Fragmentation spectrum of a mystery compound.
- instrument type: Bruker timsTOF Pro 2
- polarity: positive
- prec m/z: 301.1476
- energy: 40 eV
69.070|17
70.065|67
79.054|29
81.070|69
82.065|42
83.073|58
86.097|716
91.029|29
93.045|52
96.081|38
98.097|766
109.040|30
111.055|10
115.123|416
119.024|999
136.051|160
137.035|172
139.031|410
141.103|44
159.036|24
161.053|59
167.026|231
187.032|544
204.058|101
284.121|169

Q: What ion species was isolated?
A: [M+H]+
Q: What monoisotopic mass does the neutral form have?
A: 300.1398
Q: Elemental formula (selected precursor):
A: C13H19F2N4O2+
Q: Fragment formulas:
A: 187.032 C7H5F2N2O2+; 119.024 C6H3N2O+; 115.123 C6H15N2+; 98.097 C6H12N+; 86.097 C5H12N+
Q: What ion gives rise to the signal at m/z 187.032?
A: C7H5F2N2O2+
Q: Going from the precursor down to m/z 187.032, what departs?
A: C6H14N2
Q: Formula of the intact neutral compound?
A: C13H18F2N4O2
Q: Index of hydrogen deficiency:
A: 6
Q: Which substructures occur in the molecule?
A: secondary amine; urea; pyridine; pyrrolidine
Q: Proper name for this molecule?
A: 1-[6-(difluoromethoxy)pyridin-3-yl]-3-(2,2-dimethylpyrrolidin-3-yl)urea
Q: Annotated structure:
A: CC1(C)NCCC1NC(=O)Nc1ccc(OC(F)F)nc1
